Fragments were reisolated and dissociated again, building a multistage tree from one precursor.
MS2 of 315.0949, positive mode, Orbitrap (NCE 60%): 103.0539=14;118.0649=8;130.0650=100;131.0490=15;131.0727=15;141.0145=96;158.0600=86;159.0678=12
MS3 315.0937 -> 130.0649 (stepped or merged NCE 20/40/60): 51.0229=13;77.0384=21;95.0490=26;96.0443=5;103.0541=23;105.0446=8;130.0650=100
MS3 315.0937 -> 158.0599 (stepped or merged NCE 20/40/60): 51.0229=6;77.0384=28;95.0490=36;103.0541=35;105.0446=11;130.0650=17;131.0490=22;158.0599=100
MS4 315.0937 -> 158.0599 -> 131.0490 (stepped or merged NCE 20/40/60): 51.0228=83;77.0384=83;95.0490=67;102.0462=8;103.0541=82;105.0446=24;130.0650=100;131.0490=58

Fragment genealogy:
C17H13F2N2O2+ -(C8H5F2NO2)-> C9H8N+
C17H13F2N2O2+ -(C7H5F2NO)-> C10H8NO+ -(CHN)-> C9H7O+
{"adduct": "[M+H]+", "formula": "C17H12F2N2O2", "smiles": "c1cocc1-c1ccc(CNC(=O)c2c(F)cccc2F)cn1"}
